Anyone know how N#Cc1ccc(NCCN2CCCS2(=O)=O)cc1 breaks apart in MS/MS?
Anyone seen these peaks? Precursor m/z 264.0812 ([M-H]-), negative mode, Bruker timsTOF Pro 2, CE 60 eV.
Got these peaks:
strong (>30%): 91.981 64.971 63.963
medium (5-30%): 120.011 117.045
